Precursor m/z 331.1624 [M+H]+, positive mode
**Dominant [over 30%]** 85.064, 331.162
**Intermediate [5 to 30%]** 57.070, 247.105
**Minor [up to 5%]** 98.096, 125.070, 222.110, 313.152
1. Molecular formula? C16H21F3N2O2
2. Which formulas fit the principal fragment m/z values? 247.105 C11H14F3N2O+; 85.064 C5H9O+; 57.070 C4H9+
3. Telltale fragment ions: 57.070 = butyl cation
4. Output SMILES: N1(c2ccc(C(F)(F)F)cc2NC(=O)CC(C)C)CCOCC1
5. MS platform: Orbitrap ID-X
6. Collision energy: NCE 20
